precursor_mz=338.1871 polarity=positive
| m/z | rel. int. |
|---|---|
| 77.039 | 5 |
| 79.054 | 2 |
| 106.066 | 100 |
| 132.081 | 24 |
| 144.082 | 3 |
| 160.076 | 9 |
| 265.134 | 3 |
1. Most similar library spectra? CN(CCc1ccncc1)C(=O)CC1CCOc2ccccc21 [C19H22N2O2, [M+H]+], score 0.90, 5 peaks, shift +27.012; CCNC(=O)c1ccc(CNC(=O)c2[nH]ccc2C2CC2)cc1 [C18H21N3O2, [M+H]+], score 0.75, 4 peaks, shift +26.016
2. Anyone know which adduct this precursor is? [M+H]+
3. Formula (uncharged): C20H23N3O2
4. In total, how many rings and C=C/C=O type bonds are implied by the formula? 11
5. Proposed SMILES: CN(C)C(=O)Cc1ccccc1NC1CCN(c2ccccc2)C1=O
6. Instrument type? Bruker timsTOF Pro 2
7. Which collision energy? 40 eV
8. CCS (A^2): 183.0
